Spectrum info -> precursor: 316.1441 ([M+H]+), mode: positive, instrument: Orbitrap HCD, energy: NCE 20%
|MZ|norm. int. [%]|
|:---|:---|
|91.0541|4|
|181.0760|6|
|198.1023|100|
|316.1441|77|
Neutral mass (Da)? 315.1372
What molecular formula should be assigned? C20H17N3O
Major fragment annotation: 198.1023 C12H12N3+; 181.0760 C12H9N2+; 91.0541 C7H7+
Loss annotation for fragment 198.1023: C8H6O
Propose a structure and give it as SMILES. O=C(Cc1ccccc1)NN=C(c1ccccc1)c1cccnc1
Name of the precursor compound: 2-phenyl-N'-[phenyl(3-pyridinyl)methylene]acetohydrazide
